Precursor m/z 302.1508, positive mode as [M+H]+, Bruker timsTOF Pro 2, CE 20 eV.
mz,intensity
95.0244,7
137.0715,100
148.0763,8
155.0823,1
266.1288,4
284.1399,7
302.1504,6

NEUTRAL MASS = 301.1426
FORMULA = C16H19N3O3
FRAGMENTS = 284.1399 C16H18N3O2+, 266.1288 C16H16N3O+, 148.0763 C9H10NO+, 137.0715 C7H9N2O+, 95.0244 C4H3N2O+
SMILES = CC(C)n1ccc(C(=O)Nc2cccc(CCC(=O)O)c2)n1
NAME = 3-{3-[1-(propan-2-yl)-1H-pyrazole-3-amido]phenyl}propanoic acid
